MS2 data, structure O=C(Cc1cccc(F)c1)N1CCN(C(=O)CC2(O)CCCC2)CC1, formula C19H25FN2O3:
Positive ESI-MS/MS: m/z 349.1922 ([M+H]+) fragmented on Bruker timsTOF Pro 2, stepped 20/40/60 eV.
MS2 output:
Ion m/z | rel. int. | Annotation
:--- | :--- | :---
67.0540 | 2 | C5H7+
70.0657 | 2 | C4H8N+
79.0541 | 5 | C6H7+
81.0700 | 16 | C6H9+
83.0294 | 5 | 
85.0767 | 2 | C4H9N2+
87.0918 | 48 | C4H11N2+
109.0452 | 67 | C7H6F+
109.0653 | 14 | C7H9O+
113.0712 | 24 | C5H9N2O+
180.0825 | 7 | C10H11FNO+
195.1490 | 8 | C11H19N2O+
206.0986 | 2 | C12H13FNO+
223.1248 | 69 | C12H16FN2O+
249.1039 | 4 | C13H14FN2O2+
331.1822 | 100 | C19H24FN2O2+
CCS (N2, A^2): 181.8
